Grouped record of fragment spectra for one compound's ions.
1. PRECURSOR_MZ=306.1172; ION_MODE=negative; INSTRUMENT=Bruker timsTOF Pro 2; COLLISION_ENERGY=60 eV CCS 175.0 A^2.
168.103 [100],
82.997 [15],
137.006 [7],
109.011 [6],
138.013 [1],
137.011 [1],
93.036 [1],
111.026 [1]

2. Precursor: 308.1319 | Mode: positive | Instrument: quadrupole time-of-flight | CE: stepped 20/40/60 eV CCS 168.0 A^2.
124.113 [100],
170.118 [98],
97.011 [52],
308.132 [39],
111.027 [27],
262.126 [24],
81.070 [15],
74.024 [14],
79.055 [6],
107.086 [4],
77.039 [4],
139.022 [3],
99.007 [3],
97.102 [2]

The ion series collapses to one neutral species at 307.1245 from 306.1172 as [M-H]-; 307.1246 from 308.1319 as [M+H]+.
FORMULA: C16H21NO3S
FRAGMENTS: from the [M-H]- precursor, 168.103 C9H14NO2-, 137.006 C7H5OS-, 109.011 C6H5S-, 82.997 C4H3S-
SMILES: O=C(O)C1CC2CCCCC2N1C(=O)CCc1ccsc1
